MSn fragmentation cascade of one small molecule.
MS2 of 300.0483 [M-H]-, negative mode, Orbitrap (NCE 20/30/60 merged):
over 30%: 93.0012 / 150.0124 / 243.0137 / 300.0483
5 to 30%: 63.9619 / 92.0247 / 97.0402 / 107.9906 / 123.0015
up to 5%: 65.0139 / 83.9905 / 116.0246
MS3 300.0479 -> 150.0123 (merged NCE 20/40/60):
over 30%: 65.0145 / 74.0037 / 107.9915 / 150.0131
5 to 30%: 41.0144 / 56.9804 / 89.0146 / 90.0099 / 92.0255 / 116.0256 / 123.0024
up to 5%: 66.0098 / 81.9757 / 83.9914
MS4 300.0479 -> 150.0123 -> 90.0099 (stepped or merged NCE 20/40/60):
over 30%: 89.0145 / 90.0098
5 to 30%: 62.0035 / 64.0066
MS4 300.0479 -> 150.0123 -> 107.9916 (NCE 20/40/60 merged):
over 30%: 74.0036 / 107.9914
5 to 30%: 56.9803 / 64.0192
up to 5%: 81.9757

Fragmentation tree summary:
C11H14N3O3S2- -(C5H10O3S)-> C6H4N3S- -(C2H4S)-> C4N3-
C11H14N3O3S2- -(C5H10O3S)-> C6H4N3S- -(CH2N2)-> C5H2NS-
formula	C11H15N3O3S2
name	N-[5-(5-ETHYL-1,3,4-OXADIAZOL-2-YL)-2-METHYLTHIOPHEN-3-YL]ETHANE-1-SULFONAMIDE
smiles	O=S(=O)(CC)Nc1cc(-c2nnc(CC)o2)sc1C
